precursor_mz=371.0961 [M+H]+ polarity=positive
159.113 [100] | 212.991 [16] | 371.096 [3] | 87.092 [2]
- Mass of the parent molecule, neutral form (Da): 370.0892
- Write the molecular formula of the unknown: C16H23BrN2O3
- Assign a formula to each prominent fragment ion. 212.991 C9H10BrO+, 159.113 C7H15N2O2+
- Functional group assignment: amide, alcohol, tertiary amine, benzene ring, piperazine, aryl bromide
- Give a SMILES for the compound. CC(O)C(=O)N1CCN(C(C)(CO)c2ccc(Br)cc2)CC1
- MS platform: Orbitrap ID-X
- Collision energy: 15% (normalized)
